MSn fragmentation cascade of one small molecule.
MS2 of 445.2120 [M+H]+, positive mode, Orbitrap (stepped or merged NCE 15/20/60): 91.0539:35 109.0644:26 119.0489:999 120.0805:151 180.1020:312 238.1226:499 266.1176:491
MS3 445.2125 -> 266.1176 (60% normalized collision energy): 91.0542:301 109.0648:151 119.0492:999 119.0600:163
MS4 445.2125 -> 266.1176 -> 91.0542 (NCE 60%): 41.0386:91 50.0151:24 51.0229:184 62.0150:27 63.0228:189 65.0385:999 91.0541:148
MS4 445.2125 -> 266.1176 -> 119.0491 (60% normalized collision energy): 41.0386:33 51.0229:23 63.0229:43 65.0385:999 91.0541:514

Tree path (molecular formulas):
C27H29N2O4+ -(C10H13NO2)-> C17H16NO2+ -(C10H9NO2)-> C7H7+
C27H29N2O4+ -(C10H13NO2)-> C17H16NO2+ -(C9H9NO)-> C8H7O+
{"formula": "C27H28N2O4", "smiles": "COC(=O)C(Cc1ccccc1)NC(=O)C(Cc1ccccc1)NC(=O)c1ccc(C)cc1"}
